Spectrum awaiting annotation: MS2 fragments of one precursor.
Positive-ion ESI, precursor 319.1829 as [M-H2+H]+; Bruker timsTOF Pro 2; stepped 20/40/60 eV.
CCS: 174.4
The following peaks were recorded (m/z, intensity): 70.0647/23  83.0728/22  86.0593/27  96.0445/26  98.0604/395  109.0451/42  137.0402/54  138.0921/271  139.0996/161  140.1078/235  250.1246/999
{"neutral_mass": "320.1900", "fragments": "250.1246 C14H17FNO2+, 140.1078 C8H14NO+, 139.0996 C8H13NO+, 137.0402 C8H6FO+, 109.0451 C7H6F+, 98.0604 C5H8NO+", "formula": "C18H25FN2O2", "rdbe": "7", "smiles": "C1CN(C(=O)C2CCNC2C(C)C)CC1Oc1cccc(F)c1"}
